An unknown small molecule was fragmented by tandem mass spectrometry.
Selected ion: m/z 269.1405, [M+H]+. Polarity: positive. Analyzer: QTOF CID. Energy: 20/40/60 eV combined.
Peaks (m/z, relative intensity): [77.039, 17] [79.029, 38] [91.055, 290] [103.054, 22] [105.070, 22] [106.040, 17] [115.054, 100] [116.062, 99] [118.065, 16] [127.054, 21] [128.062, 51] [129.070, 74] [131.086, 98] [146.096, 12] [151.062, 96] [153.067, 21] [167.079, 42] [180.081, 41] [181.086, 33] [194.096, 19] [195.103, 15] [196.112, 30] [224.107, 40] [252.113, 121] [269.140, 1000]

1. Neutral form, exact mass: 268.1324
2. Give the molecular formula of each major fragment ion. 252.113 C15H14N3O+; 131.086 C10H11+; 116.062 C9H8+; 115.054 C9H7+; 91.055 C7H7+
3. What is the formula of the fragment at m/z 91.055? C7H7+
4. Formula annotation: C15H16N4O
5. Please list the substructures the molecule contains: amide; aniline nitrogen; benzene ring
6. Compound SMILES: NC(=O)c1ccc(N2CCc3ccccc3CC2)nn1
